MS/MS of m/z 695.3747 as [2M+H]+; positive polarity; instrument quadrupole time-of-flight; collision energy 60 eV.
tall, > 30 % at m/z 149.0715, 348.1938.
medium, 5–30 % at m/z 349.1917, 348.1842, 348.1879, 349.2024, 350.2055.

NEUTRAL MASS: 347.1845
FORMULA: C18H25N3O4
SMILES: C1CC1c1cc(C(=O)N2CCC(C3CCC(C(=O)O)O3)CC2)nn1C
